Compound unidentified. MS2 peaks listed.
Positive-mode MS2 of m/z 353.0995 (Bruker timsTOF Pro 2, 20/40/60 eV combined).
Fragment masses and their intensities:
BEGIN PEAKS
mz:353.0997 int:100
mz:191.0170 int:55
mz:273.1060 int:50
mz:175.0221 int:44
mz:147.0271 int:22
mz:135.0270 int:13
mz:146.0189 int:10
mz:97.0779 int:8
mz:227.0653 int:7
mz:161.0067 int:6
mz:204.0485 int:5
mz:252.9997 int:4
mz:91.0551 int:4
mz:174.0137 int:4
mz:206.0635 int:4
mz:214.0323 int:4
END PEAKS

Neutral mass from [M+H]+: 353.0995 - 1.0073 = 352.0922 Da.
120 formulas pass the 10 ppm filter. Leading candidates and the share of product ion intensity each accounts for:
C16H18ClFN4S -0.7 ppm, 100%
C14H14F2N6OS +1.2 ppm, 100%
C16H20N2O3S2 +2.0 ppm, 100%
C11H15F3N6O2S -2.0 ppm, 100%
Tie-break: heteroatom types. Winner C16H20N2O3S2 (+2.0 ppm, RDBE 8); runner-up C16H18ClFN4S needs more element kinds.
Breaking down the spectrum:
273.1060 C15H17N2OS+, loss of CH4O2S
227.0653 C13H11N2S+, loss of C3H10O3S
204.0485 C11H10NOS+, loss of C5H11NO2S
175.0221 C10H7OS+, loss of C6H14N2O2S
161.0067 C9H5OS+, loss of C7H16N2O2S
147.0271 C9H7S+, loss of C7H14N2O3S
146.0189 C9H6S+, loss of C7H15N2O3S
135.0270 C8H7S+, loss of C8H14N2O3S
97.0779 C5H9N2+, loss of C11H12O3S2
Structural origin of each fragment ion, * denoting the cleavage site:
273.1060 *Cc1c(C(=O)N(C)C2CCNC2)sc2ccccc12
204.0485 *Cc1c(C(=O)N(*)C)sc2ccccc12
175.0221 *Cc1c(C(*)=O)sc2ccccc12
161.0067 *C(=O)c1sc2ccccc2c1*
The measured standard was 3-(methanesulfonylmethyl)-N-methyl-N-(pyrrolidin-3-yl)-1-benzothiophene-2-carboxamide (C16H20N2O3S2), SMILES CN(C(=O)c1sc2ccccc2c1CS(C)(=O)=O)C1CCNC1.
